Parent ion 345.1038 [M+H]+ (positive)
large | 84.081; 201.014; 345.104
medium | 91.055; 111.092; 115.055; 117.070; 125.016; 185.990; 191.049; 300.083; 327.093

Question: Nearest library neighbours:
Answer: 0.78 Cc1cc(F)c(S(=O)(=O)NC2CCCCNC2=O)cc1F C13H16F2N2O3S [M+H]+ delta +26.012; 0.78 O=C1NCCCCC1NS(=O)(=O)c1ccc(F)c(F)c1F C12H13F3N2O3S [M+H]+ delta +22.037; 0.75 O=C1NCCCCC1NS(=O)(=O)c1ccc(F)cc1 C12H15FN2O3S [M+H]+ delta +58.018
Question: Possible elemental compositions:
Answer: C22H17O2P (-0.3 ppm), C15H21ClN2O3S (+1.1 ppm), C10H18F6N2O2S (-8.1 ppm), C11H25N2O4PS2 (-8.2 ppm), C9H10F6N8 (+9.5 ppm); 92 CHNOPSFCl formulas within 10 ppm
Question: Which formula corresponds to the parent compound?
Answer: C15H21ClN2O3S
Question: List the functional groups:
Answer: lactam; sulfonamide; benzene ring; aryl chloride
Question: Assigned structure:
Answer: c1c(C(C)C)ccc(Cl)c1S(=O)(=O)NC1CCCCNC1=O
Question: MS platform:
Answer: Bruker timsTOF Pro 2
Question: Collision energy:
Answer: stepped 20/40/60 eV
Question: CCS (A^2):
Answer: 179.3
